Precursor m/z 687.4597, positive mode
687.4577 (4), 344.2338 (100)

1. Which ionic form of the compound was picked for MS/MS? [2M+H]+
2. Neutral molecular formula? C20H29N3O2
3. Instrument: Bruker timsTOF Pro 2
4. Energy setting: 20 eV
5. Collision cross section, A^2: 274.4
